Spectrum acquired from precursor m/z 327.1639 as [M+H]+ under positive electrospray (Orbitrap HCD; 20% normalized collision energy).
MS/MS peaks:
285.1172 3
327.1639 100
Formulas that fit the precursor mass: C18H22N4S (+0.3 ppm), C14H27FO5S (+0.9 ppm), C15H23FN4OS (-3.2 ppm), C9H23ClN8O3 (-4.7 ppm); 18 CHNOPSFCl formulas within 5 ppm
Which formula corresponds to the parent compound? C18H22N4S
What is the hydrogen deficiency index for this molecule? 10
Functional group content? nitrile; thioether; benzene ring; pyrimidine
What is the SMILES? CCCN(CCC)c1nc(SC)nc(-c2ccccc2)c1C#N
